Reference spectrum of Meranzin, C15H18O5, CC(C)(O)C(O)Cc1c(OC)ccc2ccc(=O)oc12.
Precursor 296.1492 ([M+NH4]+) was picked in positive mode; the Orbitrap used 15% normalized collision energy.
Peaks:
mass  rel_int  Annotation
189.0545  17  C11H9O3+
243.1015  22  C15H15O3+
261.1120  100  C15H17O4+
